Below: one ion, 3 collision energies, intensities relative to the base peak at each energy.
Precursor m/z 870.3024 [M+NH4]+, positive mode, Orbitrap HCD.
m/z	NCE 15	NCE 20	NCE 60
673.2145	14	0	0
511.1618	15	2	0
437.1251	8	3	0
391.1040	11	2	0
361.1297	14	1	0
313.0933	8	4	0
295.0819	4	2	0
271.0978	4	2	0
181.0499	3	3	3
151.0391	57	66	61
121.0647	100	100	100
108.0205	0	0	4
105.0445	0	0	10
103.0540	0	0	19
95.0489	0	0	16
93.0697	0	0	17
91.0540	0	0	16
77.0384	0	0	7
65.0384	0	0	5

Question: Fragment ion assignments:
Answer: 673.2145 C33H37O15+, 511.1618 C27H27O10+, 391.1040 C19H19O9+, 361.1297 C19H21O7+, 151.0391 C8H7O3+, 121.0647 C8H9O+, 103.0540 C8H7+, 95.0489 C6H7O+
Question: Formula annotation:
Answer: C39H48O21
Question: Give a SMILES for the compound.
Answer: COC(=O)C1=COC(OC2OC(CO)C(O)C(O)C2O)C(=CCOC(=O)c2ccc(OC3OC(CO)C(O)C(O)C3O)c(OC)c2)C1CC(=O)OCCc1ccc(O)cc1
